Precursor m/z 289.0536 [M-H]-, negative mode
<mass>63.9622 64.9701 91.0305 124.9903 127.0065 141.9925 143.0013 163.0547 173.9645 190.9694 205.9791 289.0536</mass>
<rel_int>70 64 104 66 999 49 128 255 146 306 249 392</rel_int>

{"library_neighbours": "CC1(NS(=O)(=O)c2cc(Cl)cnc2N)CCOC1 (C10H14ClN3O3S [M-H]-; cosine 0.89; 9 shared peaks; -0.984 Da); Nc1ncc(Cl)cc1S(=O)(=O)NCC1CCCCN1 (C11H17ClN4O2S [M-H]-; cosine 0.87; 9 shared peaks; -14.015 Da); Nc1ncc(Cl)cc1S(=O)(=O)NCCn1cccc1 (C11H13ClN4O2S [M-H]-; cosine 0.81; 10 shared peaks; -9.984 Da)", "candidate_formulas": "C10H15ClN4O2S (+1.6 ppm), C16H7FN4O (+1.7 ppm), C9H17Cl2FN2O3 (+2.9 ppm), C11H10N6O2S (+7.9 ppm); 51 CHNOPSFCl formulas within 10 ppm", "formula": "C10H15ClN4O2S", "smiles": "Nc1ncc(Cl)cc1S(=O)(=O)NC1CCCNC1", "instrument": "Bruker timsTOF Pro 2", "collision_energy": "40 eV", "ccs": "161.4"}
